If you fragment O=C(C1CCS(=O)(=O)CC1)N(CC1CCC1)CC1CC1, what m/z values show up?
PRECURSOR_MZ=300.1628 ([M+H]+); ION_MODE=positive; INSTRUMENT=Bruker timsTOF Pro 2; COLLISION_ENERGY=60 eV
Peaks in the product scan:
strong (>30%): 67.055
medium (5-30%): 65.039 69.071 97.011 133.033
weak (<5%): 69.033 124.074 161.027
CCS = 170.5
